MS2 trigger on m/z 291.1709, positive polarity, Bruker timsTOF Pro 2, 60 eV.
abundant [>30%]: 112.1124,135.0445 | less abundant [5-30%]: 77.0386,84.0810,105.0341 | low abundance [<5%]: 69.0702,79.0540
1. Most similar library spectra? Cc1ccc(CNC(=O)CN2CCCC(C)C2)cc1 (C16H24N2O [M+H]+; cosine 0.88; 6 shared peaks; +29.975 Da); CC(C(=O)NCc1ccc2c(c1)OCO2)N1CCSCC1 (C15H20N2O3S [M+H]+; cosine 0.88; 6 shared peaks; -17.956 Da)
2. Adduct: [M+H]+
3. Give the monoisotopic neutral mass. 290.1630
4. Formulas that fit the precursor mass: C16H22N2O3 (+2.0 ppm), C14H24F2N2S (+2.7 ppm), C14H19FN6 (-6.5 ppm); 14 CHNOPSFCl formulas within 10 ppm
5. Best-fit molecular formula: C16H22N2O3
6. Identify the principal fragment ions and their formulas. 135.0445 C8H7O2+, 112.1124 C7H14N+, 105.0341 C7H5O+, 84.0810 C5H10N+, 77.0386 C6H5+
7. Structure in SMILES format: CC(C(=O)NCc1ccc2c(c1)OCO2)N1CCCCC1
